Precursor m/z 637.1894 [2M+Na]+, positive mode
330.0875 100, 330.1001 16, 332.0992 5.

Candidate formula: C14H17N3O3S. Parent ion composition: C28H34N6NaO6S2+. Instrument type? Bruker timsTOF Pro 2. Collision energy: 40 eV. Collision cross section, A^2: 252.4.
